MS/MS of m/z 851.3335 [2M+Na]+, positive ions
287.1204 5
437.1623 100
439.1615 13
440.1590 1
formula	C21H26N4O3S
instrument	Bruker timsTOF Pro 2
collision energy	60 eV
ccs	278.8
